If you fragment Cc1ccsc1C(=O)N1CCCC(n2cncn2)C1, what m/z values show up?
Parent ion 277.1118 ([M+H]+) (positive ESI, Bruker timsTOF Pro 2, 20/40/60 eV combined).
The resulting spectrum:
97.0112/7.1 [C5H5S+]; 125.0061/100.0 [C6H5OS+]; 208.0797/30.1 [C11H14NOS+]; 277.1125/4.2 [C13H17N4OS+]
